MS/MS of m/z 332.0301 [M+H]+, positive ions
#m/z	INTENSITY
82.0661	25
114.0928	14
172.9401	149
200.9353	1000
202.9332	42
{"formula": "C13H15BrFNO3", "fragments": "200.9353 C7H3BrFO+, 172.9401 C6H3BrF+", "smiles": "COC1CC(CO)N(C(=O)c2ccc(F)cc2Br)C1", "instrument": "Bruker timsTOF Pro 2", "collision_energy": "40 eV", "ccs": "159.4"}
